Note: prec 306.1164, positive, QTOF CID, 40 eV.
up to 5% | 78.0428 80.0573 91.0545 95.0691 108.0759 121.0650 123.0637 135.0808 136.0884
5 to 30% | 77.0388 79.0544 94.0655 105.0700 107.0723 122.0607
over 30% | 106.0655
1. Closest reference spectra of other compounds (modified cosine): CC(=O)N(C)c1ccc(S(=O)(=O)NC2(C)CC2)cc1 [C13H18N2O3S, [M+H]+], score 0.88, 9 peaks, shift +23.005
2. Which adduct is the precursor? [M+H]+
3. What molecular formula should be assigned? C16H19NO3S
4. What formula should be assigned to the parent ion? C16H20NO3S+
5. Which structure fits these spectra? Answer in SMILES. COc1cc(C)c(C)cc1S(=O)(=O)Nc1ccc(C)cc1
